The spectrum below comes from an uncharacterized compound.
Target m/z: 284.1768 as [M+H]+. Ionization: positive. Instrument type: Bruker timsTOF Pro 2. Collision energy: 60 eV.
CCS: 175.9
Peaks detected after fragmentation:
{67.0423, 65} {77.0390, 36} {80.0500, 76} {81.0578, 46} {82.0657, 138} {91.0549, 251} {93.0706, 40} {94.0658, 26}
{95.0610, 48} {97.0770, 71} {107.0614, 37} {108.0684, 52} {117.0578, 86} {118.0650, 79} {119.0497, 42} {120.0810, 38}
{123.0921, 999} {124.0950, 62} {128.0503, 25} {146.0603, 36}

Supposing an [M+H]+ ion, M works out to 284.1768 - 1.0073 = 283.1695 Da.
Only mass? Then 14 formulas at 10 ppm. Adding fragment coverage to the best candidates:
C14H22FN3O2 -0.3 ppm, 95%
C15H26NO2P -2.1 ppm, 41%
C17H21N3O +3.7 ppm, 97%
C14H25N3OS -8.2 ppm, 95%
C10H18FN9 +9.2 ppm, 93%
Fragment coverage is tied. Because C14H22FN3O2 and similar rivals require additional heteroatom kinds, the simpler C17H21N3O is chosen (+3.7 ppm; RDBE 9).
Product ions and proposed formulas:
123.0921 C7H11N2+, loss of C10H11NO
118.0650 C8H8N+, loss of C9H14N2O
117.0578 C8H7N+, loss of C9H15N2O
91.0549 C7H7+, loss of C10H15N3O; benzyl/tropylium
82.0657 C5H8N+, loss of C12H14N2O
Fragment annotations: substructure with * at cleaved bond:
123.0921 *C(C)c1c(C)n[nH]c1C
118.0650 *N1Cc2ccccc2C1
117.0578 *N1Cc2ccccc2C1
Output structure c12ccccc1CN(C(=O)CC(C)c1c(C)n[nH]c1C)C2, formula C17H21N3O.
